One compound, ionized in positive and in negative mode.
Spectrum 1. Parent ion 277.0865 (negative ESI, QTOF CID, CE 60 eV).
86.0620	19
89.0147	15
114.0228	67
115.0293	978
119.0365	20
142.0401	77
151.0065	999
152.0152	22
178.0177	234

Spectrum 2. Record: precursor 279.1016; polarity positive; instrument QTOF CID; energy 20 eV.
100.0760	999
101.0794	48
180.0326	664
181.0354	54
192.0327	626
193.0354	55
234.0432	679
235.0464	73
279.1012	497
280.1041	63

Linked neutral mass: 278.0938 from 277.0865 as [M-H]-; 278.0943 from 279.1016 as [M+H]+
Formula	C13H15ClN4O
Fragments	from the [M-H]- precursor, 178.0177 C8H5ClN3-, 142.0401 C8H4N3-
Smiles	CN(C)C(=O)CCNc1cnc2cc(Cl)ccc2n1
Name	3-[(6-chloroquinoxalin-2-yl)amino]-N,N-dimethylpropanamide
